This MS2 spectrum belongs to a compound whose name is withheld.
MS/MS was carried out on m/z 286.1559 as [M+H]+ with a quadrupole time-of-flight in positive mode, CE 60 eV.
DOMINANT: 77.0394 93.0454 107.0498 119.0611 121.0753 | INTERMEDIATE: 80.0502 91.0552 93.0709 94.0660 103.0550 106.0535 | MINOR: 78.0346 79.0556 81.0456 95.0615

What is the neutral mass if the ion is [M+H]+? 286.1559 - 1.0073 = 285.1486 Da.
Against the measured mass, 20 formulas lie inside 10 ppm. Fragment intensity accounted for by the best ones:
C13H20FN3O3 -0.9 ppm, 70%
C16H19N3O2 +3.1 ppm, 70%
C11H20ClN7 +6.1 ppm, 70%
C9H16FN9O +8.6 ppm, 70%
C13H23N3O2S -8.7 ppm, 70%
Coverage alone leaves C16H19N3O2 and C11H20ClN7 tied. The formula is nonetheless C16H19N3O2 (+3.1 ppm, RDBE 9).
Reading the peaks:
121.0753 C7H9N2+, loss of C9H11NO2
119.0611 C7H7N2+, loss of C9H13NO2
107.0498 C7H7O+, loss of C9H13N3O
106.0535 C6H6N2+, loss of C10H14NO2
103.0550 C8H7+, loss of C8H13N3O2
93.0709 C7H9+, loss of C9H11N3O2
93.0454 C5H5N2+, loss of C11H15NO2
91.0552 C7H7+, loss of C9H13N3O2; benzyl/tropylium
77.0394 C6H5+, loss of C10H15N3O2; phenyl
Assign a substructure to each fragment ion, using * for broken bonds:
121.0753 *C(C)c1nccnc1C
119.0611 *C(C)c1nccnc1C
107.0498 *Cc1cccc(O)c1
103.0550 *CCc1cccc(*)c1
The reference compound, Cc1nccnc1C(C)NC(=O)CCc1cccc(O)c1, has the formula C16H19N3O2.
